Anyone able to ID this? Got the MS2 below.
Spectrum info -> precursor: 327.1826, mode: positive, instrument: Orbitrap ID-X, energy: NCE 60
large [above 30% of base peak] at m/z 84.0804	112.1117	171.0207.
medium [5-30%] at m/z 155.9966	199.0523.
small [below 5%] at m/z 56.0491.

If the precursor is [M+H]+, then M = 327.1826 - 1.0073 = 326.1753 Da.
15 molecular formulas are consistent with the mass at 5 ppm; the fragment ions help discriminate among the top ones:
C17H27ClN2O2 -2.4 ppm, 100%
C12H24F2N4O4 -3.8 ppm, 97%
C10H27ClN8S -4.5 ppm, 97%
C17H27ClN2O2 or C12H24F2N4O4? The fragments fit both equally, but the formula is C17H27ClN2O2 (-2.4 ppm, RDBE 5).
Explaining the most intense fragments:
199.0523 C10H12ClO2+, loss of C7H16N2
171.0207 C8H8ClO2+, loss of C9H20N2
155.9966 C7H5ClO2+, loss of C10H23N2
112.1117 C7H14N+, loss of C10H14ClNO2
84.0804 C5H10N+, loss of C12H18ClNO2
Formula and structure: C17H27ClN2O2; CCOc1cc(CNCC2CCCN2CC)cc(Cl)c1OC
